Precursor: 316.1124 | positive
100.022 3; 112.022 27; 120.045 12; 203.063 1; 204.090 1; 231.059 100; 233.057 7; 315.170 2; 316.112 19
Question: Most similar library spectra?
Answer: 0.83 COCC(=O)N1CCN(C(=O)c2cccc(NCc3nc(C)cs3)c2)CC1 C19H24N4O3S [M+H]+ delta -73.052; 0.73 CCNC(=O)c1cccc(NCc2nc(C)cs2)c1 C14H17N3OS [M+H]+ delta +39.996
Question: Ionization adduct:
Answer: [M+H-CH3OH]+
Question: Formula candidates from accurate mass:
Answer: C15H26NO4PS (-2.0 ppm), C16H26ClNO3S (-2.5 ppm), C17H21N3O3S (+2.8 ppm); 72 CHNOPSFCl formulas within 10 ppm
Question: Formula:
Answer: C17H21N3O3S
Question: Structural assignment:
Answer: COC1CN(C(=O)c2cccc(NCc3nc(C)cs3)c2)CCO1
Question: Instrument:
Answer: Bruker timsTOF Pro 2
Question: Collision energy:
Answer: 20 eV
Question: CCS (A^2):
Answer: 169.7
